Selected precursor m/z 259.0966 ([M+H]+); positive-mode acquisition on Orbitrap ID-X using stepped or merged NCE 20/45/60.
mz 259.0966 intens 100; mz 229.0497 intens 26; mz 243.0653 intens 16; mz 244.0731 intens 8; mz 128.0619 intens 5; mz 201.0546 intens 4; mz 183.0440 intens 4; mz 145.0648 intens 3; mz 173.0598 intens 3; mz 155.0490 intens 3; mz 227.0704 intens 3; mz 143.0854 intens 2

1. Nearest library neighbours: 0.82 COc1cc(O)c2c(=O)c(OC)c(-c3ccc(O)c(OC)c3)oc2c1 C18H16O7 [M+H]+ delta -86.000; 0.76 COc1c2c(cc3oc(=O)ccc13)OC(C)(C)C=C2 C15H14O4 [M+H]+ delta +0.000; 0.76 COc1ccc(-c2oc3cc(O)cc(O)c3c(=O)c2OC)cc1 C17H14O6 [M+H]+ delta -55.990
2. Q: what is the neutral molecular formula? C15H14O4
3. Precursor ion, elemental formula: C15H15O4+
4. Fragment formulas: 244.0731 C14H12O4+, 243.0653 C14H11O4+, 229.0497 C13H9O4+
5. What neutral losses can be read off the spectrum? CH3 (a methyl radical) to 244.0731
6. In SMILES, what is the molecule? COc1c2c(cc3ccc(=O)oc13)C=CC(C)(C)O2
7. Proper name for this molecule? Luvangetin
